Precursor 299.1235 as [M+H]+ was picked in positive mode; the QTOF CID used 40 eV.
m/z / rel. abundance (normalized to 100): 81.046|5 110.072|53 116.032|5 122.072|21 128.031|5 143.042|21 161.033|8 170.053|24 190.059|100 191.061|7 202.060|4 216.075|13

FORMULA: C12H13F3N6
SMILES: Cc1cc(C(F)(F)F)nc(N2CC(c3n[nH]c(C)n3)C2)n1
